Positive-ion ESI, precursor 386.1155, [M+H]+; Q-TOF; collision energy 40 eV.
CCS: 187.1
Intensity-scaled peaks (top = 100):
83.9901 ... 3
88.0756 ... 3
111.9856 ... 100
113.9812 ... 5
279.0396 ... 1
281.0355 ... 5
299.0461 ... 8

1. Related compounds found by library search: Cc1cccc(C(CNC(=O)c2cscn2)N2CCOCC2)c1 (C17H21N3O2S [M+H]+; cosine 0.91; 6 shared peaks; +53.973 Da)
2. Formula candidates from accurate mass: C20H20NO5P (+0.8 ppm), C11H23N5O6S2 (-2.0 ppm), C12H24N3O7PS (+2.5 ppm), C17H18F3N3O2S (+2.7 ppm), C14H22ClF6NS (+4.3 ppm); 139 CHNOPSFCl formulas within 10 ppm
3. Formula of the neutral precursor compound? C17H18F3N3O2S
4. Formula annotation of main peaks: 299.0461 C13H10F3N2OS+, 281.0355 C13H8F3N2S+, 111.9856 C4H2NOS+
5. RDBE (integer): 9
6. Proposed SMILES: FC(F)(F)c1ccc(C(CNC(=O)c2cscn2)N2CCOCC2)cc1
